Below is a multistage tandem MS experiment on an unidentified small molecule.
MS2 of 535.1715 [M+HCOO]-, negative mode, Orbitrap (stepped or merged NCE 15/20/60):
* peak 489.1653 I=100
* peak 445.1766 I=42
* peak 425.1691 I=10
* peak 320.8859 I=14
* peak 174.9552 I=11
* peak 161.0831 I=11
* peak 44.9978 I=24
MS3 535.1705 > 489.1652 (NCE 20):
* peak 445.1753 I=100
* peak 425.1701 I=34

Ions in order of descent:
C24H23F4N6O4- -(CH2O2)-> C23H21F4N6O2-
FORMULA: C23H22F4N6O2
SMILES: Cc1cc(C(C)Nc2nccc(N3C(=O)OCC3C(C)F)n2)ncc1-c1ccnc(C(F)(F)F)c1
